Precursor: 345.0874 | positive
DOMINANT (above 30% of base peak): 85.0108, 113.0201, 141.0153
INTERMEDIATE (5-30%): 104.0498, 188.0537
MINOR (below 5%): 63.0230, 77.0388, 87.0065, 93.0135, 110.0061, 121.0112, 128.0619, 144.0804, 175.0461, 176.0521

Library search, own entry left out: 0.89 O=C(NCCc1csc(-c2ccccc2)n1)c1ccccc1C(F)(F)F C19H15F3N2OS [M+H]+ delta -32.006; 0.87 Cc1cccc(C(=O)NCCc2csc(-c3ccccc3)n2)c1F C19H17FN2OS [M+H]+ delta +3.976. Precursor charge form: [M+H]+. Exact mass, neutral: 344.0795. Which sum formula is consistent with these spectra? C18H14F2N2OS. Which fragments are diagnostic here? 77.0388 = phenyl. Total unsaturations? 12. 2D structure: N(CCc1csc(-c2ccccc2)n1)C(=O)c1cccc(F)c1F. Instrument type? Bruker timsTOF Pro 2. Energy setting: 60 eV. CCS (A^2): 175.5.
